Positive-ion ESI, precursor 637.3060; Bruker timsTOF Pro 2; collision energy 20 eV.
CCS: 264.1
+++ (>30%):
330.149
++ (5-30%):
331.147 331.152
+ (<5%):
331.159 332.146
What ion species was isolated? [2M+Na]+. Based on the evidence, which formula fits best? C17H22FNO3.
